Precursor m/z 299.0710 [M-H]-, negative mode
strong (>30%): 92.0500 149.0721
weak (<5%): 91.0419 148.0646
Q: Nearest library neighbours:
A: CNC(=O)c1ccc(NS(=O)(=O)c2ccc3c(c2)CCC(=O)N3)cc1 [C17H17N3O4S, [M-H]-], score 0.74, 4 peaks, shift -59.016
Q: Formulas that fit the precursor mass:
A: C12H16N2O5S (+0.9 ppm), C13H12N6OS (-3.5 ppm), C7H11F3N6O4 (-3.7 ppm), C17H13FO4 (-5.0 ppm), C11H17N4O2PS (-9.0 ppm); 59 CHNOPSFCl formulas within 10 ppm
Q: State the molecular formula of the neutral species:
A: C12H16N2O5S
Q: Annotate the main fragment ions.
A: 149.0721 C8H9N2O-, 92.0500 C6H6N-
Q: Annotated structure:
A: CCCS(=O)(=O)Nc1ccccc1C(=O)NCC(=O)O
Q: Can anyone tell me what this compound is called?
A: 2-{[2-(propane-1-sulfonamido)phenyl]formamido}acetic acid
Q: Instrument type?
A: Bruker timsTOF Pro 2
Q: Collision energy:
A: 40 eV
Q: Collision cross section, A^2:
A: 173.9
